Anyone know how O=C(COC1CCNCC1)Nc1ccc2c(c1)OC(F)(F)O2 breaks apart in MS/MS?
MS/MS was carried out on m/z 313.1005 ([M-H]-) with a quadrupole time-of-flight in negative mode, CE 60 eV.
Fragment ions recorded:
76.019 19 | 78.035 95 | 90.035 7 | 104.015 23 | 106.030 100 | 116.013 3 | 118.030 4 | 121.015 5 | 132.009 17 | 135.031 3 | 149.010 10 | 172.021 21
Collision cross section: 172.9
